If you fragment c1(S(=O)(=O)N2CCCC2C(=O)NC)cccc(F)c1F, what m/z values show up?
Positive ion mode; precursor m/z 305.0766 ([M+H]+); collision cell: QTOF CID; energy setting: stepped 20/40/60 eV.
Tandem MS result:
Product m/z	113.020	129.016	141.027	176.982	246.040	305.077
rel. int.	46	2	14	31	100	7
ion	C6H3F2+	-	-	C6H3F2O2S+	C10H10F2NO2S+	C12H15F2N2O3S+
CCS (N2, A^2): 159.4
